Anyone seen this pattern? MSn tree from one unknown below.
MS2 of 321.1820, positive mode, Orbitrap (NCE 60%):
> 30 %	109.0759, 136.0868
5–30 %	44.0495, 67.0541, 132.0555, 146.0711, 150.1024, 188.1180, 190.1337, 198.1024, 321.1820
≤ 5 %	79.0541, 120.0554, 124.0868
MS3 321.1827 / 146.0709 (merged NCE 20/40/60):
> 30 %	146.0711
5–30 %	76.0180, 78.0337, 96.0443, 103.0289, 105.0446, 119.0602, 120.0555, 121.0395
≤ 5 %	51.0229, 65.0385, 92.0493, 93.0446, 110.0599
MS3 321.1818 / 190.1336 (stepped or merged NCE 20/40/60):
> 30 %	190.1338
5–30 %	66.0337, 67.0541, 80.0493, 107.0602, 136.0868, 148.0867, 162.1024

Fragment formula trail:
C18H21N6+, minus C10H13N3 gives C8H8N3+
C18H21N6+, minus C7H5N3 gives C11H16N3+
adduct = [M+H]+
formula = C18H20N6
smiles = Cc1ncnc(N2CC3CN(c4cccc(C#N)n4)CC3C2)c1C
